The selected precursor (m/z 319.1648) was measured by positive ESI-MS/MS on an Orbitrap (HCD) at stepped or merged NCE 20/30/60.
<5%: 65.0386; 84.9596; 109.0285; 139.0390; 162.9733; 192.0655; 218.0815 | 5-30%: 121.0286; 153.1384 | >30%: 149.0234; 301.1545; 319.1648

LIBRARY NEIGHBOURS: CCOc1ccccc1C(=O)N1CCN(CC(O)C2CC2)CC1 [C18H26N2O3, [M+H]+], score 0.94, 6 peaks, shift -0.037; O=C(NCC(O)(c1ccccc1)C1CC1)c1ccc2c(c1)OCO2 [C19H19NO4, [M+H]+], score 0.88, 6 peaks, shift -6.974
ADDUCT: [M+H]+
CANDIDATE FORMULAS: C17H22N2O4 (-1.4 ppm), C8H24FN6O4P (-1.7 ppm), C11H23N6O3P (+1.9 ppm); 19 CHNOPSFCl formulas within 5 ppm
FORMULA: C17H22N2O4
PRECURSOR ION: C17H23N2O4+
FRAGMENTS: 301.1545 C17H21N2O3+; 153.1384 C9H17N2+; 149.0234 C8H5O3+; 121.0286 C7H5O2+; 65.0386 C5H5+
GROUPS: amide; alcohol; tertiary amine; benzene ring; piperazine
SMILES: O=C(c1ccc2c(c1)OCO2)N1CCN(CC(O)C2CC2)CC1
